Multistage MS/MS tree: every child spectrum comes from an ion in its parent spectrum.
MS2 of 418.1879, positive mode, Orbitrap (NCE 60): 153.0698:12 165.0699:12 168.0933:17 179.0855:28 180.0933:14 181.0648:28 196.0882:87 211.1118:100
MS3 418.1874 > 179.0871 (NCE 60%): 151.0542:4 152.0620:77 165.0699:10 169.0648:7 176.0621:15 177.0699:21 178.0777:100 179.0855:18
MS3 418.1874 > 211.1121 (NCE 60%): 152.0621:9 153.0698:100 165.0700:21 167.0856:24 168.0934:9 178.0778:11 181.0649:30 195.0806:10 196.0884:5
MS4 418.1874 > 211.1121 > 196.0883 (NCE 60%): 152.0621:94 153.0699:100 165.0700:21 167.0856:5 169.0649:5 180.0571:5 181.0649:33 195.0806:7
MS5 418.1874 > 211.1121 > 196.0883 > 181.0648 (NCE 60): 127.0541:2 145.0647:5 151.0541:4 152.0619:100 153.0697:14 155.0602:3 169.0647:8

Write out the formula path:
C23H24N5O3+ -(C8H9N5O2)-> C15H15O+ -(CH3)-> C14H12O+ -(CH3)-> C13H9O+
1. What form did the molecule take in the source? [M+H]+
2. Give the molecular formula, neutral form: C23H23N5O3
3. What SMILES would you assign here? COc1ccc(C(NC(=O)NCc2nc(-c3ccco3)n[nH]2)c2ccc(C)cc2)cc1
